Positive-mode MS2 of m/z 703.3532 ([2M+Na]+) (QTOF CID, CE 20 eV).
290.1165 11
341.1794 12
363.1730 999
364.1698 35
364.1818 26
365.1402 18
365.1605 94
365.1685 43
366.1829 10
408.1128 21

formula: C17H28N2O3S
